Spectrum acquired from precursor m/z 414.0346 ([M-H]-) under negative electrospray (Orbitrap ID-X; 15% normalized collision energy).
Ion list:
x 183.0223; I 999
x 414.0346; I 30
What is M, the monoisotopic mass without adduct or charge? 415.0427
What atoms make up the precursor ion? C16H17ClN3O4S2-
Determine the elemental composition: C16H18ClN3O4S2
Unsaturation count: 9
Groups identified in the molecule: aniline nitrogen, sulfonamide, benzene ring, aryl chloride
Structure, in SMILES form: CN1c2ccccc2N(CCNS(=O)(=O)Cc2ccc(Cl)cc2)S1(=O)=O
